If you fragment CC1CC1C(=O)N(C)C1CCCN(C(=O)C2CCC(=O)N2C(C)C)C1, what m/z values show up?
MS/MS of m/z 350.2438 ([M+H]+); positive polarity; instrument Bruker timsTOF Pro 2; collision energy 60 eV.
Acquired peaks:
84.044 (100), 84.081 (11), 83.049 (11), 126.092 (9)
